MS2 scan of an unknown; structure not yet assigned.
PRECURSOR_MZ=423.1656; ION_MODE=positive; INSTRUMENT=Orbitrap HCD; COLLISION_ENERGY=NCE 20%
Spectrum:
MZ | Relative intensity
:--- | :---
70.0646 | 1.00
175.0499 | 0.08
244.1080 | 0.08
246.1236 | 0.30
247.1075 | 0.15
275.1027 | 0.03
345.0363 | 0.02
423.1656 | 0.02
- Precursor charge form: [M+H]+
- Neutral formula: C22H22N4O5
- Translate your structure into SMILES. COc1ccc(-c2noc(C3CCCN3C(=O)Nc3ccc4c(c3)OCCO4)n2)cc1
- Proper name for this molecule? N-(2,3-dihydro-1,4-benzodioxin-6-yl)-2-[3-(4-methoxyphenyl)-1,2,4-oxadiazol-5-yl]pyrrolidine-1-carboxamide
